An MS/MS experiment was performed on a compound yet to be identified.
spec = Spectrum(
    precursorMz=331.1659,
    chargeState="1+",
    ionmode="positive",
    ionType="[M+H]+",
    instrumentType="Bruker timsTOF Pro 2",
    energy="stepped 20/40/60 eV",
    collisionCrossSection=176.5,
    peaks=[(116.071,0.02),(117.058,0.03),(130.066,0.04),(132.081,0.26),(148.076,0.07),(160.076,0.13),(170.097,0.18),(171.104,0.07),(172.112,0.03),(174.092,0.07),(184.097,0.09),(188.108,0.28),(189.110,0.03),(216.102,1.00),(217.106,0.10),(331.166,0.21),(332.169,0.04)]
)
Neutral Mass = 330.1580
Precursor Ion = C18H23N2O4+
Fragments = 216.102 C13H14NO2+; 188.108 C12H14NO+; 170.097 C12H12N+; 160.076 C10H10NO+; 132.081 C9H10N+
Formula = C18H22N2O4
Rdbe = 9
Groups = carboxylic acid, amide, lactam, benzene ring, pyrrolidine
Smiles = c12ccccc1N(CCCC(=O)N1CCCC1C(=O)O)C(=O)CC2
